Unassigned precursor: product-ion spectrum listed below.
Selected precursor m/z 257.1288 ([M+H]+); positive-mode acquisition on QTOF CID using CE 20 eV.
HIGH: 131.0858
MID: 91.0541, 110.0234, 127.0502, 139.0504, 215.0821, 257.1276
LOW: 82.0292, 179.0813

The [M+H]+ assignment implies a neutral mass of 257.1288 - 1.0073 = 256.1215 Da.
Of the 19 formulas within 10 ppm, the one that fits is C15H16N2O2 (+1.4 ppm, RDBE 9).
With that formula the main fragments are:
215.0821 C12H11N2O2+, loss of C3H6
139.0504 C6H7N2O2+, loss of C9H10
131.0858 C10H11+, loss of C5H6N2O2
127.0502 C5H7N2O2+, loss of C10H10
110.0234 C5H4NO2+, loss of C10H13N
Hence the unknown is Cc1cc(C(=O)NC(c2ccccc2)C2CC2)on1, corresponding to C15H16N2O2.
